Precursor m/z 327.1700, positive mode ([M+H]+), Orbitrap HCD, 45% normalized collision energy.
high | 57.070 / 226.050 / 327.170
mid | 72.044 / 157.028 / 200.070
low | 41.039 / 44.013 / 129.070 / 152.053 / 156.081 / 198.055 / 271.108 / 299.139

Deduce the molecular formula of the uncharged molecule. C19H22N2O3. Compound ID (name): N-BUTYL-N-ETHYL-1-METHYL-4-OXO-1H,4H-CHROMENO[4,3-B]PYRROLE-2-CARBOXAMIDE. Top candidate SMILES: c1cccc2oc(=O)c3cc(C(=O)N(CC)CCCC)n(C)c3c12.
